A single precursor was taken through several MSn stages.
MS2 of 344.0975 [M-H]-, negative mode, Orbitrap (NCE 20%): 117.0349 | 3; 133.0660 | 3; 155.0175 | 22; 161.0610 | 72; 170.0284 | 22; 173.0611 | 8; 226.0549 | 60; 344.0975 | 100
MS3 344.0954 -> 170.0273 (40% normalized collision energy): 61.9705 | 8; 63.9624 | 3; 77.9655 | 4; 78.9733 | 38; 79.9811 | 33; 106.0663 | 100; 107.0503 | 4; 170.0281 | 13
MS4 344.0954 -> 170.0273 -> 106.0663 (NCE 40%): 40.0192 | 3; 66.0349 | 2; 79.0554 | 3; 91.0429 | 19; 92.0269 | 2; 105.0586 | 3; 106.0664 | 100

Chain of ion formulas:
C18H18NO4S- -(C11H10O2)-> C7H8NO2S-
Question: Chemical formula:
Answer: C18H19NO4S
Question: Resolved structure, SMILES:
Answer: Cc1cccc(S(=O)(=O)NCCC(O)c2cc3ccccc3o2)c1
